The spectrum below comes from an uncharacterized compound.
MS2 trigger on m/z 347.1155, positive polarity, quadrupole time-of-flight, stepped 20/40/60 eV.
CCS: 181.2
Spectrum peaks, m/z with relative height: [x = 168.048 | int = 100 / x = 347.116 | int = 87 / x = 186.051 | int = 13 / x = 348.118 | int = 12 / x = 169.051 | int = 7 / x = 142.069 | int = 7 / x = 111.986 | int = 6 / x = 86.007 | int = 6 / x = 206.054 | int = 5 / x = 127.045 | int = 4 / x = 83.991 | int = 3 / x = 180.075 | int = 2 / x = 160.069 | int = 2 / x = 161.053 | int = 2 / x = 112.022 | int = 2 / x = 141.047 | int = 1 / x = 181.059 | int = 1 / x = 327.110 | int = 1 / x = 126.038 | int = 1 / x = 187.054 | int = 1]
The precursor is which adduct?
[M+H]+
Q: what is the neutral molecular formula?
C14H17F3N4OS
Annotated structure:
Cc1c(C(F)(F)F)nn(C)c1NC(=O)c1csc(C(C)(C)C)n1
